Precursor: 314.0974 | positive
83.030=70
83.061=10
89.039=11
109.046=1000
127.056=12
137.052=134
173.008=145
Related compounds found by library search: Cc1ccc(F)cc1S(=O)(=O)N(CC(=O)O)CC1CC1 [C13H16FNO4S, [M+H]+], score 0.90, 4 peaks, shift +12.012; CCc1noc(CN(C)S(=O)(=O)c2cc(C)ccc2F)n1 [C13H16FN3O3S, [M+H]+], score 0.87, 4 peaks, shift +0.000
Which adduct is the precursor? [M+H]+
Which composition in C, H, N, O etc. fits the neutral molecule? C13H16FN3O3S
Which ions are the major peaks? 173.008 C7H6FO2S+; 109.046 C7H6F+
List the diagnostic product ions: 109.046 = fluorobenzyl
Functional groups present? sulfonamide, benzene ring, aryl fluoride
Structural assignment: CCC(NS(=O)(=O)c1ccc(F)c(C)c1)c1noc(C)n1
What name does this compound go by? 4-fluoro-3-methyl-N-[1-(5-methyl-1,2,4-oxadiazol-3-yl)propyl]benzene-1-sulfonamide
MS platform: Bruker timsTOF Pro 2
Energy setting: 40 eV
CCS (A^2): 168.8
